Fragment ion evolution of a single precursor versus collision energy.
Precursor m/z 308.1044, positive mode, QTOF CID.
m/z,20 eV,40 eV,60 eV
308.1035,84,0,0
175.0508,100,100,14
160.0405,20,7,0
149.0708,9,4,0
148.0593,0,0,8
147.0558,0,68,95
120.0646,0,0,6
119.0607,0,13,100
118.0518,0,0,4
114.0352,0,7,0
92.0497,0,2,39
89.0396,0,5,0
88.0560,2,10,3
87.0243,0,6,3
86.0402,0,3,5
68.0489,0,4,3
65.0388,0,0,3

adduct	[M+H]+
fragments	160.0405 C6H7FNO3+; 147.0558 C8H7N2O+; 119.0607 C7H7N2+
formula	C14H14FN3O4
smiles	Cn1c(=O)[nH]c2ccc(C(=O)N3CCC(F)(C(=O)O)C3)cc21
name	3-fluoro-1-(3-methyl-2-oxo-2,3-dihydro-1H-1,3-benzodiazole-5-carbonyl)pyrrolidine-3-carboxylic acid
